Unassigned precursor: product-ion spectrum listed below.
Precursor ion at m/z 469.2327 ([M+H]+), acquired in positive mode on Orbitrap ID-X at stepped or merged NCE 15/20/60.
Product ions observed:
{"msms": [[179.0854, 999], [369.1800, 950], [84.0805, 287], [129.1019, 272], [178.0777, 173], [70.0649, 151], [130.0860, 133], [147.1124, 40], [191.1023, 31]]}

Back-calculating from [M+H]+, 469.2327 - 1.0073 yields a neutral mass of 468.2254 Da.
The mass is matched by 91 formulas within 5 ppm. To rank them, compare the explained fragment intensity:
C20H33N6O5P +0.9 ppm, 100%
C26H32N2O6 -1.3 ppm, 100%
C17H34FN6O6P -1.5 ppm, 100%
C19H29FN8O5 +2.0 ppm, 100%
Result: C26H32N2O6 (-1.3 ppm, RDBE 12). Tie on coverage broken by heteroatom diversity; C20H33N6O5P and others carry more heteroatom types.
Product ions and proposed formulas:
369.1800 C21H25N2O4+, loss of a Boc group, as isobutene + CO2 (C5H8O2)
179.0854 C14H11+, loss of C12H22N2O6
178.0777 C14H10+, loss of C12H23N2O6
129.1019 C6H13N2O+, loss of C20H20O5
84.0805 C5H10N+, loss of C21H23NO6
Bond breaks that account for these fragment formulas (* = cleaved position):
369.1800 *NCCCC(C(=O)O)N(C)C(=O)OCC1c2ccccc2-c2ccccc21
179.0854 *CC1c2ccccc2-c2ccccc21
178.0777 *CC1c2ccccc2-c2ccccc21
Which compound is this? Fmoc-N-Me-Orn(Boc)-OH, C26H32N2O6, SMILES CN(C(=O)OCC1c2ccccc2-c2ccccc21)C(CCCNC(=O)OC(C)(C)C)C(=O)O.
